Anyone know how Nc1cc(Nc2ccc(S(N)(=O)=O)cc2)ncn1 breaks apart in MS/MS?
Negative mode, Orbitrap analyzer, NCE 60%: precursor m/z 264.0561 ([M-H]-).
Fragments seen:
Peak	mz	RA	annotation
1	61.9701	0.03	NOS-
2	65.0141	1.00
3	68.0250	0.04
4	77.9651	0.32	NO2S-
5	78.9729	0.21	HNO2S-
6	79.9808	0.04	H2NO2S-
7	92.0502	0.06	C6H6N-
8	116.0377	0.06
9	117.0455	0.26
10	141.0455	0.05
11	157.0643	0.04
12	171.0231	0.03	C6H7N2O2S-
13	184.0752	0.18	C10H8N4-
14	185.0831	0.04	C10H9N4-
15	187.0621	0.04
16	196.0183	0.04
